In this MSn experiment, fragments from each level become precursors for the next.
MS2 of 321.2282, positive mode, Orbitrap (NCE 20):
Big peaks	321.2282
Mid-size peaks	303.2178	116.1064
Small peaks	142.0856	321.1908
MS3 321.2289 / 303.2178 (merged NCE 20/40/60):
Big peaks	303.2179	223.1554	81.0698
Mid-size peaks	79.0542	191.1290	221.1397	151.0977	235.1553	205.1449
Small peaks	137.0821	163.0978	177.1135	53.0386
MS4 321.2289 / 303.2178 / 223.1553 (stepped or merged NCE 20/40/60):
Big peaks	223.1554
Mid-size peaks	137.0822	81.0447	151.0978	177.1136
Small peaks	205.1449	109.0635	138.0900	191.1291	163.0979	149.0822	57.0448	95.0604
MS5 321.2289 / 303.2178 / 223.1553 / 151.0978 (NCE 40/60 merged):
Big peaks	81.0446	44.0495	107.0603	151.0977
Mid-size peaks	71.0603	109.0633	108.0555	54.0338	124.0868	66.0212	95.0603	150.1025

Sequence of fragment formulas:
C17H29N4O2+, minus H2O gives C17H27N4O+, minus C6H8 gives C11H19N4O+, minus C4H8O gives C7H11N4+
1. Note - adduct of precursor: [M+H]+
2. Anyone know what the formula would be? C17H28N4O2
3. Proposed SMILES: CN(CC1(O)CCCC1)c1cc(N2CCCC(CO)C2)ncn1
